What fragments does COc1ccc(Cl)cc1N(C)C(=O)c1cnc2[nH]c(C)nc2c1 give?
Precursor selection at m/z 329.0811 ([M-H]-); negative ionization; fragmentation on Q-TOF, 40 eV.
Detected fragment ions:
strong (>30%): 131.0488 313.0498 [C15H10ClN4O2-]
medium (5-30%): 141.9828 160.0512 [C8H6N3O-] 256.0286 277.0731 [C15H9N4O2-] 283.0388 [C14H8ClN4O-] 297.0547 [C15H10ClN4O-]
